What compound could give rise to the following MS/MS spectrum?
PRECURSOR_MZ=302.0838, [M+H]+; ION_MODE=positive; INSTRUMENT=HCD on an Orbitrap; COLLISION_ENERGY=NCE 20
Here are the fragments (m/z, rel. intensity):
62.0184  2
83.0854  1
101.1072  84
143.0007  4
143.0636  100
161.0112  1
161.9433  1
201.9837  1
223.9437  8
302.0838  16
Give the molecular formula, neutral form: C11H16ClN5OS
What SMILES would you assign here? CN1CCN(C(=S)NC(=O)c2nn(C)cc2Cl)CC1
